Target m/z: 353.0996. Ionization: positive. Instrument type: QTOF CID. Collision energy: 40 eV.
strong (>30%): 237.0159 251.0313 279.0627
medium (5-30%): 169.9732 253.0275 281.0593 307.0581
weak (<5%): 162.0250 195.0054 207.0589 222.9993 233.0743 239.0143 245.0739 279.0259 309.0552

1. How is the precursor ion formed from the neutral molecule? [M+H]+
2. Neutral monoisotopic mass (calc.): 352.0915
3. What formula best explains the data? C16H20N2O3S2
4. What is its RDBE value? 8
5. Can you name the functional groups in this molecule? ester; thioether; thiophene; pyrimidine
6. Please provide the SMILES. CCOC(=O)C(C)CCc1nc2sc3c(c2c(=O)[nH]1)CCCS3
